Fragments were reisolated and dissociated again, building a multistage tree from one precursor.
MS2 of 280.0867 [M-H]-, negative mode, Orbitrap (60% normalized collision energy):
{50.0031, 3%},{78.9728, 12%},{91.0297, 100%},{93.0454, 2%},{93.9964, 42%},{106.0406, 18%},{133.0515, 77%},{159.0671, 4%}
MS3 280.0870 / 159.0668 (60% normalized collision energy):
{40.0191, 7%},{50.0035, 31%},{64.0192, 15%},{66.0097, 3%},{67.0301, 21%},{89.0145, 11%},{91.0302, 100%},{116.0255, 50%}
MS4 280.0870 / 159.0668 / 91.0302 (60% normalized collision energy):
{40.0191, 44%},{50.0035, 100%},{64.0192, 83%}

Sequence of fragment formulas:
C11H14N5O2S-, minus C3H7NO2S gives C8H7N4-
Formula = C11H15N5O2S
Smiles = CS(=O)(=O)NC1CC(Nc2ncnc3[nH]ccc23)C1
